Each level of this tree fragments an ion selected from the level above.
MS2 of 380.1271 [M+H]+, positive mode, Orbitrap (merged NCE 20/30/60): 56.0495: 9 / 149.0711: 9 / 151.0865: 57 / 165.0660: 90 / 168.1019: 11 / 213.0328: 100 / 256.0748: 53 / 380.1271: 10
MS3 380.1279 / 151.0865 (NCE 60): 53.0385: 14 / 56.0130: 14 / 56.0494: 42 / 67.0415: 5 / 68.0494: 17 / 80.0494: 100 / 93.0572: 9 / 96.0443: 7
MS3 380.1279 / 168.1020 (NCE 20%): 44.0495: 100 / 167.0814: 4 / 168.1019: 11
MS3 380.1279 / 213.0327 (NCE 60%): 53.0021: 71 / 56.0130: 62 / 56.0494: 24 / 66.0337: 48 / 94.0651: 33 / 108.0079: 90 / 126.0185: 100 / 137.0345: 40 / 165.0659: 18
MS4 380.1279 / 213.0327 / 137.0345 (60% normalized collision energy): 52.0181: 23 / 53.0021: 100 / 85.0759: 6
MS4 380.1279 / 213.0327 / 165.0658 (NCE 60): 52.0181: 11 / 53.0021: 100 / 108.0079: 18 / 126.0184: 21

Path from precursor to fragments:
C17H22N3O5S+, minus C9H11NO4S gives C8H11N2O+
C17H22N3O5S+, minus C8H8N2O3S gives C9H14NO2+
C17H22N3O5S+, minus C9H13NO2 gives C8H9N2O3S+, minus OS gives C8H9N2O2+
Which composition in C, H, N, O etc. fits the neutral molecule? C17H21N3O5S
What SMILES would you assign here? COc1ccccc1OCCNS(=O)(=O)c1cc2n(c1)CCCNC2=O
